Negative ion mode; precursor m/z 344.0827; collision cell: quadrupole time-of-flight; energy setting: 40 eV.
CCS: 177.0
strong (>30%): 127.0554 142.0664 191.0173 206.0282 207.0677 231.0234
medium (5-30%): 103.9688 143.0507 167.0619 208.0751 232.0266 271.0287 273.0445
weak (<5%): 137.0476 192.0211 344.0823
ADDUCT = [M-H]-
FRAGMENTS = 273.0445 C12H9N4O2S-; 271.0287 C12H7N4O2S-; 206.0282 C10H8NO2S-; 191.0173 C10H7O2S-; 127.0554 C10H7-
FORMULA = C15H15N5O3S
SMILES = CNC(=O)Cn1cnc(NS(=O)(=O)c2cccc3ccccc23)n1
